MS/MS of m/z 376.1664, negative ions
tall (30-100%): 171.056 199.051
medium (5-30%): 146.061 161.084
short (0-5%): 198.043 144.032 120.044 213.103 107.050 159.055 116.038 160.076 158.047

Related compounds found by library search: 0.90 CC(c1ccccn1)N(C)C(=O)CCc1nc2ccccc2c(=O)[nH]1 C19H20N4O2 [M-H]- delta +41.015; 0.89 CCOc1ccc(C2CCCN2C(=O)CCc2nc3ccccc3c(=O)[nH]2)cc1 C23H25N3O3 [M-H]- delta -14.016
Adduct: [M-H]-
Monoisotopic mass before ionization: 377.1739
Candidate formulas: C22H23N3O3 (-0.7 ppm), C15H28FN5OS2 (+4.6 ppm), C13H30Cl2FN5O2 (-6.3 ppm), C17H29FNO5P (-8.1 ppm), C16H31Cl2F2NO2 (+9.8 ppm); 73 CHNOPSFCl formulas within 10 ppm
Formula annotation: C22H23N3O3
Which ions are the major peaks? 199.051 C11H7N2O2-, 198.043 C11H6N2O2-, 171.056 C10H7N2O-, 161.084 C10H11NO-, 146.061 C9H8NO-
Annotation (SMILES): C=CCN(Cc1ccc(OC)cc1)C(=O)CCc1nc2ccccc2c(=O)[nH]1
Instrument: Bruker timsTOF Pro 2
Collision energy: 40 eV
CCS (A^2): 188.6
